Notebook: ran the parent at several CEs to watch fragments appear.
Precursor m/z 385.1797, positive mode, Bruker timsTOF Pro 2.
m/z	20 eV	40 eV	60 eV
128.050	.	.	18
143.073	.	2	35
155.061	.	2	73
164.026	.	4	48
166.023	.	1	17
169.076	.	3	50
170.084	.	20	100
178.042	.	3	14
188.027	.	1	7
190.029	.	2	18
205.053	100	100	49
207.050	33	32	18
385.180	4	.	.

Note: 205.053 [C11H10ClN2+] is the top peak at low CE, replaced by 170.084 [C11H10N2+] once the energy is high.
{"adduct": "[M+H]+", "fragments": "205.053 C11H10ClN2+, 170.084 C11H10N2+, 169.076 C11H9N2+, 155.061 C10H7N2+", "formula": "C21H25ClN4O", "smiles": "Cn1ccc(C(NC(=O)N2CC3C4CCC(C4)C3C2)c2ccc(Cl)cc2)n1"}
